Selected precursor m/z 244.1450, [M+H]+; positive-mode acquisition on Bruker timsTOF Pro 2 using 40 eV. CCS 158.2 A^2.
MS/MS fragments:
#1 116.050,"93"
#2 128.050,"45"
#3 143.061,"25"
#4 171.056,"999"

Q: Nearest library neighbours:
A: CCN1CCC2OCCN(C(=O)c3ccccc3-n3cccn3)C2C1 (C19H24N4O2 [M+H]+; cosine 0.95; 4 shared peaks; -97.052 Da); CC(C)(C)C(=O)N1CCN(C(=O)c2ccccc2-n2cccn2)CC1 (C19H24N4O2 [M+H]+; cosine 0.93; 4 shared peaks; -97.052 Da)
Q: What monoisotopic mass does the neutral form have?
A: 243.1372
Q: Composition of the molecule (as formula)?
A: C14H17N3O
Q: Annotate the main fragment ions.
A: 171.056 C10H7N2O+; 128.050 C9H6N+
Q: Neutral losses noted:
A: C4H11N (diethylamine) to 171.056
Q: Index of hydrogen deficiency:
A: 8
Q: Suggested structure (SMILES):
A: CCN(CC)C(=O)Nc1cnc2ccccc2c1
Q: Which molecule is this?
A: 3,3-diethyl-1-(quinolin-3-yl)urea
